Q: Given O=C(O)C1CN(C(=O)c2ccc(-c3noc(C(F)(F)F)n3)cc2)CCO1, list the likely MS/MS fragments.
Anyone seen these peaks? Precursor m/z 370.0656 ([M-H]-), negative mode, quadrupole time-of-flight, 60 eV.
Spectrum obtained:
68.996 7
86.999 3
115.030 4
116.037 32
117.045 9
130.053 21
136.997 100
142.041 82
155.047 3
156.056 59
172.048 3
186.064 5
